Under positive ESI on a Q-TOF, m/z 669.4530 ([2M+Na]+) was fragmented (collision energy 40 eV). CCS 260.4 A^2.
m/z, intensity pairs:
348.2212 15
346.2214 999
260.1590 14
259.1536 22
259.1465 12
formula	C16H29N5O2
fragments	346.2214 C16H29N5NaO2+
rdbe	5
groups	amide, alcohol, tertiary amine, piperidine
smiles	CCCn1c(C)nnc1CN1CCCC(O)(CC(=O)N(C)C)C1
